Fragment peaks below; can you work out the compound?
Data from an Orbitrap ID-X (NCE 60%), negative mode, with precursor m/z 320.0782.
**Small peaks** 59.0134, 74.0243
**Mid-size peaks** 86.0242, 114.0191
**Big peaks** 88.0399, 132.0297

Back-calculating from [M-H]-, 320.0782 + 1.0073 yields a neutral mass of 321.0855 Da.
Candidate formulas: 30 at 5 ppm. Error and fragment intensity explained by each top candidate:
C12H16FNO8 -1.6 ppm, 100%
C15H15NO7 +1.9 ppm, 100%
C10H16ClN5O5 +4.6 ppm, 100%
Fragment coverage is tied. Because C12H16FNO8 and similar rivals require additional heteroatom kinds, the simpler C15H15NO7 is chosen (+1.9 ppm; RDBE 9).
Product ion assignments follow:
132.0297 C4H6NO4-, loss of C11H8O3
114.0191 C4H4NO3-, loss of C11H10O4
88.0399 C3H6NO2-, loss of C12H8O5
86.0242 C3H4NO2-, loss of C12H10O5
Bond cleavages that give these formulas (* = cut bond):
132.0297 *N(CC(=O)O)CC(=O)O
Identified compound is Calcein Blue; C15H15NO7; Cc1cc(=O)oc2c(CN(CC(=O)O)CC(=O)O)c(O)ccc12
